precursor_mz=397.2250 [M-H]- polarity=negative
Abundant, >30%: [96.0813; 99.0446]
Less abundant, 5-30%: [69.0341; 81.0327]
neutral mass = 398.2318
formula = C22H30N4O3
fragments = 99.0446 C5H7O2-; 96.0813 C6H10N-; 81.0327 C3H3N3-; 69.0341 C4H5O-
rdbe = 10
smiles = CC(C)c1ccc(Cn2nccc2NC(=O)N2CCOC3(CCCOC3)C2)cc1
instrument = Orbitrap ID-X
collision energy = NCE 60
